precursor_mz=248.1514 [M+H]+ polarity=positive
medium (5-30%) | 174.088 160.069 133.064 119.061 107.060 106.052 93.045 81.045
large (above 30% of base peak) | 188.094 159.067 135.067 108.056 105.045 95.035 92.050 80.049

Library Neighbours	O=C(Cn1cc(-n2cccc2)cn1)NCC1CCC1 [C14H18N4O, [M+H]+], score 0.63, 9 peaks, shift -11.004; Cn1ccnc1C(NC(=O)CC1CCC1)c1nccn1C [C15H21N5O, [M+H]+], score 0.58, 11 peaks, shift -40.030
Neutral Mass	247.1433
Formula	C12H17N5O
Smiles	CCN(CCO)c1cc(C2CC2)nc2ncnn12
Instrument	Bruker timsTOF Pro 2
Collision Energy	60 eV
Ccs	156.8
